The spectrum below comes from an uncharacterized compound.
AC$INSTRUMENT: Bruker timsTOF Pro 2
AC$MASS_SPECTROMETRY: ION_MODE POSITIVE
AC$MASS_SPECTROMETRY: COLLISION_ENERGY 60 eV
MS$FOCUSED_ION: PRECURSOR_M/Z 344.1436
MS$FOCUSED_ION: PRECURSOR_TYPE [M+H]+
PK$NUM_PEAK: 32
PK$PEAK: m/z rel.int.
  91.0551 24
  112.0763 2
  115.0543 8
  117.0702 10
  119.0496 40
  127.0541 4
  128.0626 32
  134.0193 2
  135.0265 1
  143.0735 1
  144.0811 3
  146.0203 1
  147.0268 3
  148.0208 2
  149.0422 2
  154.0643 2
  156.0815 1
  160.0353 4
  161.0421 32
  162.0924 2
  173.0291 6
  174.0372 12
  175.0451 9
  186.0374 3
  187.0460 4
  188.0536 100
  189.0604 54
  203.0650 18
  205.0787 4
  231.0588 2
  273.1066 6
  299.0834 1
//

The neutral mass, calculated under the [M+H]+ assumption, is 344.1436 - 1.0073 = 343.1363 Da.
formula_candidates=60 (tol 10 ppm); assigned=C18H21N3O2S; error=+2.6 ppm; rdbe=10
Major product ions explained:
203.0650 C11H11N2S+, loss of C7H11NO2
189.0604 C11H11NS+, loss of C7H11N2O2
188.0536 C11H10NS+, loss of C7H12N2O2
175.0451 C10H9NS+, loss of C8H13N2O2
174.0372 C10H8NS+, loss of C8H14N2O2
119.0496 C8H7O+, loss of C10H15N3OS
91.0551 C7H7+, loss of C11H15N3O2S; benzyl/tropylium
Output: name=3-methyl-N-{[4-(4-methyl-1,3-thiazol-5-yl)phenyl]methyl}-6-oxopiperidine-3-carboxamide; formula=C18H21N3O2S; smiles=Cc1ncsc1-c1ccc(CNC(=O)C2(C)CCC(=O)NC2)cc1
